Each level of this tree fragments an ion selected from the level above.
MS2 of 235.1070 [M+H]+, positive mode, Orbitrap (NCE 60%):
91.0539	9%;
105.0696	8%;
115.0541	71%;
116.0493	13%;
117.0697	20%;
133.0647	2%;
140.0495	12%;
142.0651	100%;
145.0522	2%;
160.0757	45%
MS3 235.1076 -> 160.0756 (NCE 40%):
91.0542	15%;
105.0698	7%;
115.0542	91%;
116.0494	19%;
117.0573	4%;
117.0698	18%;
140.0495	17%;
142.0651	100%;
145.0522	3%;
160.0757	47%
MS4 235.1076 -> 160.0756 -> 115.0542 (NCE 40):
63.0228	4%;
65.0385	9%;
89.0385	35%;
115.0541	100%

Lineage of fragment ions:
C12H15N2O3+ -(C2H5NO2)-> C10H10NO+ -(CH3NO)-> C9H7+
Question: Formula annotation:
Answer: C12H14N2O3
Question: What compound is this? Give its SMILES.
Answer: O=C(O)CNC(=O)N1CCc2ccccc2C1
